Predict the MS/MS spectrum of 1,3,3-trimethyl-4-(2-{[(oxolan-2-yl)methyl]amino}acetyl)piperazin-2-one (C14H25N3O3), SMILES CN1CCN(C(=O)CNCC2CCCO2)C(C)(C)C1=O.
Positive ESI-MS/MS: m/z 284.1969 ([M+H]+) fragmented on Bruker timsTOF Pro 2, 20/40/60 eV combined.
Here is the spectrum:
     Ion m/z    INTENSITY
      67.054           24
      70.066          218
      81.055           39
      83.050           61
      84.082           27
      85.076           33
      96.079           71
     114.092          999
     115.087           44
     115.122           42
     126.090           50
     143.118          143
     171.118           21
     284.197          407
